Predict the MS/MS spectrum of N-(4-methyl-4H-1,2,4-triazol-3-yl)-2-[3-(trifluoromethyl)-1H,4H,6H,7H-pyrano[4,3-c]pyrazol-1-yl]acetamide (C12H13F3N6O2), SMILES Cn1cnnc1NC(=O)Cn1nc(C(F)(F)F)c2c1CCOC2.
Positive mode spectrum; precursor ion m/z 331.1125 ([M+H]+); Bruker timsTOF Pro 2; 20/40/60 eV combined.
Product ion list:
(99.067, 36)(C3H7N4+) (101.020, 6) (111.067, 22)(C4H7N4+) (125.046, 17)(C4H5N4O+) (128.031, 9) (148.037, 21) (155.042, 5)(C7H5F2N2+) (175.048, 62)(C7H6F3N2+) (177.064, 10)(C7H8F3N2+) (187.048, 7)(C8H6F3N2+) (203.043, 4)(C8H6F3N2O+) (205.059, 22)(C8H8F3N2O+) (233.053, 9)(C9H8F3N2O2+) (301.102, 11)(C11H12F3N6O+) (313.102, 8)(C12H12F3N6O+) (331.113, 100)(C12H14F3N6O2+).
Collision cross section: 169.5
